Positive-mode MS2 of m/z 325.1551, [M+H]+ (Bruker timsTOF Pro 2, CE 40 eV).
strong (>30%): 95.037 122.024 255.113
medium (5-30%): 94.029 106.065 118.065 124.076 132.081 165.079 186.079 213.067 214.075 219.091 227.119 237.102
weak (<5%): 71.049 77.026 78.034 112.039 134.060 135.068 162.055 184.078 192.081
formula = C19H20N2O3
groups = amide, benzene ring, pyridine
smiles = C=CCN(C(=O)c1ccnc(OC2CCOC2)c1)c1ccccc1
name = 2-(oxolan-3-yloxy)-N-phenyl-N-(prop-2-en-1-yl)pyridine-4-carboxamide
